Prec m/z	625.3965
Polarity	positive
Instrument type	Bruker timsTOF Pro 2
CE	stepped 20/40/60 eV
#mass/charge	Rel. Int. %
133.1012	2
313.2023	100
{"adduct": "[2M+H]+", "formula": "C18H24N4O", "smiles": "CCc1ccc(CCNC(=O)C2CCCc3nnn(C)c32)cc1"}
